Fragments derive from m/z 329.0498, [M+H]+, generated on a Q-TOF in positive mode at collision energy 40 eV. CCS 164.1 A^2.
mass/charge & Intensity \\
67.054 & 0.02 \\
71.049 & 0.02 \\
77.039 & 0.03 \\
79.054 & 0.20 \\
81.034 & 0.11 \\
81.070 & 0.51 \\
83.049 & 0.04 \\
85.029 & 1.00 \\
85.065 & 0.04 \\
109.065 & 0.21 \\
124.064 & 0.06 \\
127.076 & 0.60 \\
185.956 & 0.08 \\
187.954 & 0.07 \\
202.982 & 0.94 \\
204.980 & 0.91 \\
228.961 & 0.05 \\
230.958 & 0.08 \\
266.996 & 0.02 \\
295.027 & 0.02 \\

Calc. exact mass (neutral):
328.0423
What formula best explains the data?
C13H17BrN2O3
Q: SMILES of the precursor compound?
C1CCOC1CCC(=O)Nc1cc(OC)c(Br)cn1
